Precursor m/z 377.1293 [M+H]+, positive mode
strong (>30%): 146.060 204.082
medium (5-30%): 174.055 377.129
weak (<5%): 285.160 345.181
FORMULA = C22H17FN2O3
FRAGMENTS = 204.082 C12H11FNO+; 174.055 C10H8NO2+; 146.060 C9H8NO+
SMILES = c1cccc2c1NC(=O)CC2C(=O)Nc1c(F)cccc1Oc1ccccc1
INSTRUMENT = Orbitrap ID-X
COLLISION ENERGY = NCE 15%
